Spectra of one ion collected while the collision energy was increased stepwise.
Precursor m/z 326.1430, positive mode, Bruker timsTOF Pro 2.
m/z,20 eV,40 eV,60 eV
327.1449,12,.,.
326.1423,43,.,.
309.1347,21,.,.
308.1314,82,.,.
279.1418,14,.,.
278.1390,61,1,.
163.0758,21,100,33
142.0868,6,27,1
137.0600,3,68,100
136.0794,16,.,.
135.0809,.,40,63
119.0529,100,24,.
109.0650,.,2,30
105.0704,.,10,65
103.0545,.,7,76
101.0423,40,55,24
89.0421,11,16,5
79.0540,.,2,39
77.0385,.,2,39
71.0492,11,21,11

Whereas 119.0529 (C5H11OS+) is the most intense fragment under gentle conditions, 137.0600 (C8H9O2+) prevails under harsh ones.
ADDUCT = [M+H]+
FRAGMENTS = 308.1314 C16H22NO3S+, 278.1390 C15H20NO4+, 163.0758 C10H11O2+, 142.0868 C7H12NO2+, 137.0600 C8H9O2+, 136.0794 C5H14NOS+, 135.0809 C9H11O+, 119.0529 C5H11OS+
FORMULA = C16H23NO4S
SMILES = COc1ccc2c(c1)OCC(C(=O)NC(CCO)CSC)C2
